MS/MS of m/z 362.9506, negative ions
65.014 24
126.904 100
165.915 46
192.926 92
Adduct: [M+Cl]-
Formula: C10H9IN4O
Diagnostic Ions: 126.904 = iodide
Smiles: O=C(NCc1ccccn1)c1[nH]ncc1I
Instrument: Orbitrap ID-X
Collision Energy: NCE 60%
